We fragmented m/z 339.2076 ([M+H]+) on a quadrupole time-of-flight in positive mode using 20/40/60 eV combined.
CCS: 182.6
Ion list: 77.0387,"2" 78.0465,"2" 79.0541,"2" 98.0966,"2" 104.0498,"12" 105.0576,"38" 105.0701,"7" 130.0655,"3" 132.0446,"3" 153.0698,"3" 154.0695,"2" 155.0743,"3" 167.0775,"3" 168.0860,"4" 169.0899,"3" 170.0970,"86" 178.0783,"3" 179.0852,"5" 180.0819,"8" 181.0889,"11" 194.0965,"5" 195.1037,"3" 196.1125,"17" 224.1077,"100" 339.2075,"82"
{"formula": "C21H26N2O2", "smiles": "O=C(c1cccc(NCCc2ccccc2)c1)N1CCCC(CO)C1"}
